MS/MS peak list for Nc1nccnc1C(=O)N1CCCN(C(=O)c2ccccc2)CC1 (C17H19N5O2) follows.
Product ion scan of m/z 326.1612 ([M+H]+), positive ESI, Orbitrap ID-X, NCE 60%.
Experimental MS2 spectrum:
Abundant (over 30%): 95.0488, 105.0332
Less abundant (5 to 30%): 77.0383
Low abundance (up to 5%): 53.0384, 58.0649, 94.0397, 101.1070
